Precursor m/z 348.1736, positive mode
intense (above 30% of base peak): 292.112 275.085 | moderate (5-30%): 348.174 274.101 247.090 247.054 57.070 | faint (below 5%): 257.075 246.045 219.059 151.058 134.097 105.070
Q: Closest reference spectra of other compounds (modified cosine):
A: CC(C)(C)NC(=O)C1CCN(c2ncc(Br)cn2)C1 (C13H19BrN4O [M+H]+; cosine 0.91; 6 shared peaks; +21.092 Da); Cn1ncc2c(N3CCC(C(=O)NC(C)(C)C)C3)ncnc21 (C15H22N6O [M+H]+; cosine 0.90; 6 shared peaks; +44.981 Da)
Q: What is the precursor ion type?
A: [M+H]+
Q: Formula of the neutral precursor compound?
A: C18H25N3O2S
Q: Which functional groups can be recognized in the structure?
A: amide; benzene ring; pyrrolidine; thiazole
Q: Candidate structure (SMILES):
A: CCOc1ccc2nc(N3CCC(C(=O)NC(C)(C)C)C3)sc2c1
Q: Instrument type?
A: Orbitrap ID-X
Q: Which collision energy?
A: 45% (normalized)
